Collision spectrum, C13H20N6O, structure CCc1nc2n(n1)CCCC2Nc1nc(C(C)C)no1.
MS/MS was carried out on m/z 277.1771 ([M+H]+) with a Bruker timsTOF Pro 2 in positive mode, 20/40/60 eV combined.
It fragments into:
(150.1031, 100) C8H12N3+
(193.1091, 61)
(69.0087, 21) C2HN2O+
(277.1779, 18) C13H21N6O+
(68.0499, 12) C4H6N+
(111.0556, 7) C5H7N2O+
(83.0607, 5) C4H7N2+
(235.1309, 3) C10H15N6O+
Collision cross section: 165.1
